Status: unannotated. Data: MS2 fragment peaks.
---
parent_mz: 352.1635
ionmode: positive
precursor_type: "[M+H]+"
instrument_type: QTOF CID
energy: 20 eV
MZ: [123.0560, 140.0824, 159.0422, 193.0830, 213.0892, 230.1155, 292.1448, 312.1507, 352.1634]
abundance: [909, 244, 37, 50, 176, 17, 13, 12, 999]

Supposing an [M+H]+ ion, M works out to 352.1635 - 1.0073 = 351.1562 Da.
Elemental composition C18H20F3N3O (+1.1 ppm, RDBE 9), picked from 53 formulas within 10 ppm.
Fragment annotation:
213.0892 C12H12F3+, loss of C6H9N3O
159.0422 C8H6F3+, loss of C10H15N3O
140.0824 C6H10N3O+, loss of C12H11F3
123.0560 C6H7N2O+, loss of C12H14F3N
The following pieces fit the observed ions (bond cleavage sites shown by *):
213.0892 *C1CCCC1c1ccc(C(F)(F)F)cc1
159.0422 *C(*)c1ccc(C(F)(F)F)cc1
140.0824 *NC(=O)c1n[nH]c(C)c1C
123.0560 *C(=O)c1n[nH]c(C)c1C
The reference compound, Cc1[nH]nc(C(=O)NC2CCCC2c2ccc(C(F)(F)F)cc2)c1C, has the formula C18H20F3N3O.
